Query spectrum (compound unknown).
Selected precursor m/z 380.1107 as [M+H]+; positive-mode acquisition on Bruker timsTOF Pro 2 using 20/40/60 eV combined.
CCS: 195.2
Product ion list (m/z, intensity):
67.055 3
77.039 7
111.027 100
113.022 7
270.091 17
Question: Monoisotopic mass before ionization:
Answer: 379.1024
Question: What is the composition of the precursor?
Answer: C17H22N3O3S2+
Question: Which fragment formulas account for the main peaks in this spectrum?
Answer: 270.091 C11H16N3O3S+, 111.027 C6H7S+, 77.039 C6H5+
Question: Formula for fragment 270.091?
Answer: C11H16N3O3S+
Question: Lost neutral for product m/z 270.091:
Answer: C6H6S
Question: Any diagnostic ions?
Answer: 77.039 = phenyl
Question: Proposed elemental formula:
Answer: C17H21N3O3S2
Question: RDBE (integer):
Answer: 9
Question: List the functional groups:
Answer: amide; tertiary amine; sulfonamide; benzene ring; thiophene
Question: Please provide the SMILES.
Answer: CN(CC(=O)N1CCc2cc(S(N)(=O)=O)ccc21)C(C)c1cccs1
